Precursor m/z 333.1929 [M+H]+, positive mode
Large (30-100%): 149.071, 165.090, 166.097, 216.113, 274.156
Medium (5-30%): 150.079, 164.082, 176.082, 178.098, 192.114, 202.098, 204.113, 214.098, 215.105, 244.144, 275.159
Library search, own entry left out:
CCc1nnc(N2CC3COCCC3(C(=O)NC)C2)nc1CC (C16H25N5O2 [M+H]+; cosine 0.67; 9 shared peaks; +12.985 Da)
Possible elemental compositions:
C17H24N4O3 (+2.4 ppm), C15H29N2O4P (-2.6 ppm), C11H26F2N4O5 (-4.5 ppm), C14H25F5N2O (-9.3 ppm), C15H23F3N4O (+9.7 ppm); 25 CHNOPSFCl formulas within 10 ppm
Write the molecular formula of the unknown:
C17H24N4O3
Precursor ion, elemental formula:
C17H25N4O3+
Annotated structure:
COc1c(C)nc(C2CC2)nc1N1CC2COCCC2(C(N)=O)C1
Which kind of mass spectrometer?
Bruker timsTOF Pro 2
Collision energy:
60 eV
Collision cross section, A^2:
181.0
